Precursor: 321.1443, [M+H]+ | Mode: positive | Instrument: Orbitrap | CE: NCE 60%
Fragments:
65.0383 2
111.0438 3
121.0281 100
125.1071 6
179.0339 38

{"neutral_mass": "320.1372", "precursor_ion": "C16H21N2O5+", "fragments": "179.0339 C9H7O4+, 125.1071 C7H13N2+, 121.0281 C7H5O2+", "formula": "C16H20N2O5", "rdbe": "8", "groups": "carboxylic acid, amide, benzene ring", "smiles": "NC(=O)C1CCCC(NC(=O)c2ccc(OCC(=O)O)cc2)C1"}
